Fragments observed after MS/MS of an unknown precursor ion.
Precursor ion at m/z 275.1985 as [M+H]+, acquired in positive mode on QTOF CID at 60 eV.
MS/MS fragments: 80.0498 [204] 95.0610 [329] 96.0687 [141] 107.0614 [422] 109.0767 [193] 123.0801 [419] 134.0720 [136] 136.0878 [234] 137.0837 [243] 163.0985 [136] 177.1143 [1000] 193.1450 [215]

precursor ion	C14H23N6+
fragments	177.1143 C9H13N4+; 137.0837 C6H9N4+; 123.0801 C6H9N3+; 107.0614 C6H7N2+; 95.0610 C5H7N2+
formula	C14H22N6
rdbe	7
groups	aniline nitrogen, pyrazole, pyrimidine
name	N4,N4,6-trimethyl-N2-[1-(4-methyl-1H-pyrazol-1-yl)propan-2-yl]pyrimidine-2,4-diamine
smiles	Cc1cnn(CC(C)Nc2nc(C)cc(N(C)C)n2)c1
